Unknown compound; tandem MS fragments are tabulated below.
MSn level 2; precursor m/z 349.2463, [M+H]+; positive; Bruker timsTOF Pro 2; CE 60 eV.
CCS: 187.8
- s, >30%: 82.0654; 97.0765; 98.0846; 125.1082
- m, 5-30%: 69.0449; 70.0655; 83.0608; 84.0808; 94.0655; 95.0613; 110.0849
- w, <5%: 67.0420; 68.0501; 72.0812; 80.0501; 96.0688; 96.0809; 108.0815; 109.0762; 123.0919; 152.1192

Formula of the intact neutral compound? C16H28N8O
Connectivity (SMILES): CCCCn1nnnc1CN1CCN(C(C)c2nc(CC)no2)CC1
